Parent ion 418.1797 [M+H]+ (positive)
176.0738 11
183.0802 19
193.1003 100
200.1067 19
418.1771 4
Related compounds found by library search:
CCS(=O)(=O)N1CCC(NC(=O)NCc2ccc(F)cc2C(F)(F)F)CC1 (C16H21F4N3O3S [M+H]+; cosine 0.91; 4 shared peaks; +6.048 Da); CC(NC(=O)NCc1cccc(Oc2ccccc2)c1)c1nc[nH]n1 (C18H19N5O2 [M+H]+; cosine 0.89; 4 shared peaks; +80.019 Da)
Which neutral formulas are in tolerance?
C21H27N3O4S (+0.5 ppm), C13H23N9O7 (+0.9 ppm), C11H25F2N9O4S (+1.4 ppm), C19H29FNO6P (+1.8 ppm); 63 CHNOPSFCl formulas within 5 ppm
What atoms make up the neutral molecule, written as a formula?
C21H27N3O4S
Which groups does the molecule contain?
sulfonamide, urea, benzene ring, piperidine
Tentative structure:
c1ccc(Oc2cccc(CNC(=O)NC3CCN(S(=O)(=O)CC)CC3)c2)cc1
MS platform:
Orbitrap ID-X
CE:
NCE 15%
